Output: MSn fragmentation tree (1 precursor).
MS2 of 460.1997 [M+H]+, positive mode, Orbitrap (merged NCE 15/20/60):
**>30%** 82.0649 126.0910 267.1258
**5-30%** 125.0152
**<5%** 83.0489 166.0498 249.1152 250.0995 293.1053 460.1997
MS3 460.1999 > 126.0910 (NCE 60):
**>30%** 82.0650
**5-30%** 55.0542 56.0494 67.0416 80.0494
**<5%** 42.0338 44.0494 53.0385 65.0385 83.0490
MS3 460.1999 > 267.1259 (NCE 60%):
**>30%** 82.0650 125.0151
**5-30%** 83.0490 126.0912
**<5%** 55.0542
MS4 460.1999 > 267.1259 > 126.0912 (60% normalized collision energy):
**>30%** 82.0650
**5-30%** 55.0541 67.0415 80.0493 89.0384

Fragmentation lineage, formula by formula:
C24H31ClN3O4+ -(C17H19ClN2O3)-> C7H12NO+
C24H31ClN3O4+ -(C10H11NO3)-> C14H20ClN2O+ -(C7H8ClN)-> C7H12NO+
{"formula": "C24H30ClN3O4", "smiles": "CCOC(=O)c1c(C)[nH]c(C(=O)N2CCC(CC(=O)NCc3ccccc3Cl)CC2)c1C"}
